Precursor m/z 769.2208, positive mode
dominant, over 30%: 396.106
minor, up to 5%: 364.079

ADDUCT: [2M+Na]+
FORMULA: C19H19NO7
NAME: methyl 2-{[(2,3-dihydro-1,4-benzodioxin-6-yl)carbamoyl]methoxy}-4-methoxybenzoate
SMILES: COC(=O)c1ccc(OC)cc1OCC(=O)Nc1ccc2c(c1)OCCO2
INSTRUMENT: Bruker timsTOF Pro 2
COLLISION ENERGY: 20/40/60 eV combined
CCS: 268.0
